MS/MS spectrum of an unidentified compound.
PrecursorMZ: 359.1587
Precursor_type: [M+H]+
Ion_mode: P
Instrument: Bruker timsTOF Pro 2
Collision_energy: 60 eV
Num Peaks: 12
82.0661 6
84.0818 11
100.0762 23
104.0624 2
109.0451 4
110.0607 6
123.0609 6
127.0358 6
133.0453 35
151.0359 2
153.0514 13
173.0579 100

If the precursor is [M+H]+, then M = 359.1587 - 1.0073 = 358.1514 Da.
Formula: C17H21F3N2O3, +2.8 ppm, RDBE 7 (one of 73 candidates at 10 ppm).
Annotated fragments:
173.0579 C9H8F3+, loss of C8H14N2O3
153.0514 C9H7F2+, loss of C8H15FN2O3
133.0453 C9H6F+, loss of C8H16F2N2O3
100.0762 C5H10NO+, loss of C12H12F3NO2
84.0818 C5H10N+, loss of C12H12F3NO3; tetrahydropyridinium (piperidine type)
Assign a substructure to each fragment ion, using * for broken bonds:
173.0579 *Cc1ccc(C(F)(F)F)cc1C
Pretty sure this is 1-acetyl-3-hydroxy-N-{[2-methyl-4-(trifluoromethyl)phenyl]methyl}piperidine-3-carboxamide, C17H21F3N2O3, SMILES CC(=O)N1CCCC(O)(C(=O)NCc2ccc(C(F)(F)F)cc2C)C1.
